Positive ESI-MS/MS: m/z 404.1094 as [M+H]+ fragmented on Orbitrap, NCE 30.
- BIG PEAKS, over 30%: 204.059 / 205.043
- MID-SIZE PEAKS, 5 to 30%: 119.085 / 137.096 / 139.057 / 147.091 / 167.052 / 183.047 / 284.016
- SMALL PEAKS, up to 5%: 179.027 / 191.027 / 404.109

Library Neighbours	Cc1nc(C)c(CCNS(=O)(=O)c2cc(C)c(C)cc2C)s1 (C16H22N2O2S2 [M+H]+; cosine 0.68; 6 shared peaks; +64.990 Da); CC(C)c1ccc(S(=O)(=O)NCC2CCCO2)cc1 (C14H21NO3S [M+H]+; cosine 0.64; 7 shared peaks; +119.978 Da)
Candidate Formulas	C19H21N3O3S2 (-0.8 ppm), C20H14FN7S (+1.4 ppm), C13H27Cl2N5OS2 (-3.2 ppm), C14H16F3N7O2S (-4.2 ppm); 85 CHNOPSFCl formulas within 5 ppm
Formula	C19H21N3O3S2
Fragments	205.043 C10H9N2OS+; 204.059 C10H10N3S+; 183.047 C9H11O2S+; 167.052 C9H11OS+; 139.057 C8H11S+
Rdbe	11
Smiles	c1c(C)c(C)cc(C)c1S(=O)(=O)NCCn1nc(-c2cccs2)ccc1=O
